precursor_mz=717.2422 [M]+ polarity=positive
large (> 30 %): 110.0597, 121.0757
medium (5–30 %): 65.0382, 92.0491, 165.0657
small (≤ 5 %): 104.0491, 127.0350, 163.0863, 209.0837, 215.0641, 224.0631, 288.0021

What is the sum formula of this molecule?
C35H35F2N8O5S+
Write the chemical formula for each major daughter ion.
224.0631 C10H8F2N3O+, 165.0657 C8H9N2O2+, 121.0757 C7H9N2+, 110.0597 C6H8NO+, 92.0491 C6H6N+
Compound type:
Amino acids, peptides, and analogues
Give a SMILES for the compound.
CNCC(=O)OCc1cccnc1N(C)C(=O)OC(C)[n+]1cnn(CC(O)(c2cc(F)ccc2F)C(C)c2nc(-c3ccc(C#N)cc3)cs2)c1
Which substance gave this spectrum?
Isavuconazonium
Instrument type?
Orbitrap ID-X
Which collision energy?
NCE 60%
